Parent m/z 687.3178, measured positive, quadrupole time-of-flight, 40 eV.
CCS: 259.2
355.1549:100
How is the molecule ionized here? [2M+Na]+
Give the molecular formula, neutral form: C17H21FN4O2
